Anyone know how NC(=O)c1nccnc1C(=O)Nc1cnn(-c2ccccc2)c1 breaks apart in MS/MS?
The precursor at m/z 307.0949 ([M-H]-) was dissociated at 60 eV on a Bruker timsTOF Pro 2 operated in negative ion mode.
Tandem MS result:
102.0332:100 148.0155:999[C6H2N3O2-] 157.0435:93
Ion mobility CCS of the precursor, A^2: 184.4
